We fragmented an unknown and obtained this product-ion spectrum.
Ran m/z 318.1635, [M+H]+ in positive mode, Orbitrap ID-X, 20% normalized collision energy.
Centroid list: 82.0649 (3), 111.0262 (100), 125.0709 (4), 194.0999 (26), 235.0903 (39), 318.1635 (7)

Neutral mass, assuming [M+H]+: 318.1635 - 1.0073 = 317.1562 Da.
14 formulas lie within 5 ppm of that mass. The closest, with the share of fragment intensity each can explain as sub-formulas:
C17H23N3OS +0.1 ppm, 100%
C9H25ClFN7S -0.8 ppm, 38%
C14H24FN3O2S -3.5 ppm, 77%
C10H20FN9S +5.0 ppm, 75%
Most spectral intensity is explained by C17H23N3OS; it sits at +0.1 ppm with RDBE 8.
Reading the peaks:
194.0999 C11H16NS+, loss of C6H8N2O
125.0709 C6H9N2O+, loss of C11H15NS
111.0262 C6H7S+, loss of C11H17N3O
Substructures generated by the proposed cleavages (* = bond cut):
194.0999 *C1CCN(Cc2sccc2C)CC1
125.0709 *Oc1ncc(CC)cn1
111.0262 *Cc1sccc1C
Identification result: 5-ethyl-2-({1-[(3-methylthiophen-2-yl)methyl]piperidin-4-yl}oxy)pyrimidine (C17H23N3OS) with SMILES CCc1cnc(OC2CCN(Cc3sccc3C)CC2)nc1.
A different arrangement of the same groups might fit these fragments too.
